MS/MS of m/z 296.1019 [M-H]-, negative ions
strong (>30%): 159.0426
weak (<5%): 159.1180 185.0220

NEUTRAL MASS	297.1089
FORMULA	C14H14F3N3O
GROUPS	amide, benzene ring, pyrazole, trifluoromethyl
SMILES	n1(C)nc(C)cc1NC(=O)Cc1cccc(C(F)(F)F)c1
INSTRUMENT	Bruker timsTOF Pro 2
COLLISION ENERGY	40 eV
CCS	169.3
